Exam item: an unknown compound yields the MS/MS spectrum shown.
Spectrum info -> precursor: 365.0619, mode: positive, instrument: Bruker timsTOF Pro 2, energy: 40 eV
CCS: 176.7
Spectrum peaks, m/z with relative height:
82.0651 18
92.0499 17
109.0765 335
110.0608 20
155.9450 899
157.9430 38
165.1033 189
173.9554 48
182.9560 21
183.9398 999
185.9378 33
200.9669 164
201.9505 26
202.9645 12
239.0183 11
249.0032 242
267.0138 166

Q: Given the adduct [M+H]+, what is the neutral mass? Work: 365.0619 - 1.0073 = 364.0546 Da.
Allowing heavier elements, C15H17BrN4O2 fits at +3.1 ppm (RDBE 9).
Fragment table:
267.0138 C11H12BrN2O+, loss of C4H6N2O
249.0032 C11H10BrN2+, loss of C4H8N2O2
200.9669 C6H6BrN2O+, loss of C9H12N2O
183.9398 C6H3BrNO+, loss of C9H15N3O
165.1033 C9H13N2O+, loss of C6H5BrN2O
155.9450 C5H3BrN+, loss of C10H15N3O2
109.0765 C6H9N2+, loss of C9H9BrN2O2
Proposed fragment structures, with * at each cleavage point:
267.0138 *C1(NC(=O)c2ccc(Br)cn2)CCCC1
200.9669 *NC(=O)c1ccc(Br)cn1
183.9398 *C(=O)c1ccc(Br)cn1
165.1033 *C1(c2noc(CC)n2)CCCC1
Record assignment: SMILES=CCc1nc(C2(NC(=O)c3ccc(Br)cn3)CCCC2)no1; formula=C15H17BrN4O2
